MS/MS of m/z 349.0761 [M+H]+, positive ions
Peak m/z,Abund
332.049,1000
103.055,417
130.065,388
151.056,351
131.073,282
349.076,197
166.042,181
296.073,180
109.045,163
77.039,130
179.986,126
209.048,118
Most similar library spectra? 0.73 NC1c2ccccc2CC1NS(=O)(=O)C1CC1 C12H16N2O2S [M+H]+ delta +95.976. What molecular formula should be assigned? C17H14ClFN2O3. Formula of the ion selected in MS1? C17H15ClFN2O3+. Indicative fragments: 109.045 = fluorobenzyl. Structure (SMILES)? NC(=O)c1ccc(Cl)c(NC(=O)C2(Oc3ccccc3F)CC2)c1. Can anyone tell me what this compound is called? 4-chloro-3-[1-(2-fluorophenoxy)cyclopropaneamido]benzamide. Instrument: Bruker timsTOF Pro 2. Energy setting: 20/40/60 eV combined. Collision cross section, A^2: 186.2.
